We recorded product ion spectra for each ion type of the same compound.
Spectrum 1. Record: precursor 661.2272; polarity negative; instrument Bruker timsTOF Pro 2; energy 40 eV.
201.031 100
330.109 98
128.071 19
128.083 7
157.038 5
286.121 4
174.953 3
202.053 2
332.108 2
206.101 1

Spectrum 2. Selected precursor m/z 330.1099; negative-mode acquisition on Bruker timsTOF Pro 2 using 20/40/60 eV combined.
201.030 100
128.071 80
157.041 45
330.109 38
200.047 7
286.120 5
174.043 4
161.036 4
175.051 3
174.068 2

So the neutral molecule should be 331.1172 from 661.2272 as [2M-H]-, 331.1172 from 330.1099 as [M-H]-.
1. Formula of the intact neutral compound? C16H17N3O5
2. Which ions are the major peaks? from the [M-H]- precursor, 286.120 C15H16N3O3-, 201.030 C10H5N2O3-, 200.047 C10H6N3O2-, 157.041 C9H5N2O-, 128.071 C6H10NO2-
3. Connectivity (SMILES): CC1(C(=O)O)CCN(C(=O)Cn2c(=O)[nH]c3ccccc3c2=O)C1
